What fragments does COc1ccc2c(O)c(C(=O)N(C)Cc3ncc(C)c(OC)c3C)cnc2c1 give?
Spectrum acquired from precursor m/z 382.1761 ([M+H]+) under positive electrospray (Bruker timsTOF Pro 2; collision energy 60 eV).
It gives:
m/z 77.0392 0.28 <C6H5+>, 79.0549 0.02, 91.0550 0.15 <C7H7+>, 93.0706 0.40, 94.0421 0.02, 103.0423 0.04 <C7H5N+>, 118.0653 0.04 <C8H8N+>, 119.0496 0.29 <C8H7O+>, 120.0812 1.00 <C8H10N+>, 131.0370 0.21 <C8H5NO+>, 135.0683 0.02 <C8H9NO+>, 138.0918 0.03 <C8H12NO+>, 146.0604 0.45 <C9H8NO+>, 150.0919 0.70 <C9H12NO+>, 158.0607 0.15 <C10H8NO+>, 159.0320 0.31 <C9H5NO2+>, 174.0554 0.20 <C10H8NO2+>, 181.1341 0.06 <C10H17N2O+>, 187.0273 0.11, 202.0504 0.70 <C11H8NO3+>.
